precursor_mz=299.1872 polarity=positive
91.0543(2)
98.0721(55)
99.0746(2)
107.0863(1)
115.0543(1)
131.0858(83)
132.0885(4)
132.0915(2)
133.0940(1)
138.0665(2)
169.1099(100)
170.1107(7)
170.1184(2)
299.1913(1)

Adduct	[M+H]+
Candidate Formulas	C17H22N4O (+1.9 ppm), C15H27N2O2P (-3.7 ppm), C9H26N6O3S (+4.1 ppm), C16H27ClN2O (-4.3 ppm); 18 CHNOPSFCl formulas within 10 ppm
Formula	C17H22N4O
Fragments	169.1099 C7H13N4O+; 131.0858 C10H11+; 98.0721 C4H8N3+
Groups	amide, secondary amine, benzene ring, pyrazole
Smiles	C1CCc2ccccc2C1n1ncc(C)c1NC(=O)CNC
Instrument	Bruker timsTOF Pro 2
Collision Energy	20 eV
Ccs	171.6
